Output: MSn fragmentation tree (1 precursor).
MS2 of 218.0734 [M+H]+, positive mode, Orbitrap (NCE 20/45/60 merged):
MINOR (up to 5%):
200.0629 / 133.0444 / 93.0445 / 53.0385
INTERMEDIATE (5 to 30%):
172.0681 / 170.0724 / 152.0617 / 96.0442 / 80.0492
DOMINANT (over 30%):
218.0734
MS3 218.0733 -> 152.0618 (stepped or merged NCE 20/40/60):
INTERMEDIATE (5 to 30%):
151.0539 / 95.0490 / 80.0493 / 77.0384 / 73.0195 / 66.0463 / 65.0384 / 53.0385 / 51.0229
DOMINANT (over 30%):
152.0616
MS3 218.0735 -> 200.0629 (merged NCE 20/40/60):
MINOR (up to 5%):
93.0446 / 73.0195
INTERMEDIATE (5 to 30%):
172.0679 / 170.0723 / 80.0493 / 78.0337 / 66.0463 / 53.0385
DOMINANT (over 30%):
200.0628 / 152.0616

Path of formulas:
C8H10F2N3O2+ -(CH3FO2)-> C7H7FN3+
C8H10F2N3O2+ -(H2O)-> C8H8F2N3O+
Question: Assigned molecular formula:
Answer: C8H9F2N3O2
Question: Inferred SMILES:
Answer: c1(C(F)F)nnc2n1CC(C(=O)O)CC2
